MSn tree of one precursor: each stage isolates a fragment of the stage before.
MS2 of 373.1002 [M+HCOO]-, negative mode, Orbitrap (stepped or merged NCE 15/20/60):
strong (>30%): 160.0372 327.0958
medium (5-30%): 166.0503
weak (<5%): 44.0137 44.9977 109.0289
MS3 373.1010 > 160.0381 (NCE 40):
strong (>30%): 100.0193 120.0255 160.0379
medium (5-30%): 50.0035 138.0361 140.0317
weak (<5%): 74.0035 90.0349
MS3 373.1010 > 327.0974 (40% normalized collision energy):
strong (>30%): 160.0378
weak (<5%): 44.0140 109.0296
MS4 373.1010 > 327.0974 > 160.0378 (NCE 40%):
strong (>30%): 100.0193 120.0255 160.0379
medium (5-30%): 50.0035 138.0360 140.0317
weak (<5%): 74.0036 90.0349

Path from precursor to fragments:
C16H16F3N2O5- -(C9H11NO5)-> C7H5F3N-
C16H16F3N2O5- -(CH2O2)-> C15H14F3N2O3- -(C8H9NO3)-> C7H5F3N-
{"formula": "C15H15F3N2O3", "smiles": "O=C(NCCC(O)c1ccco1)Nc1ccc(C(F)(F)F)cc1"}
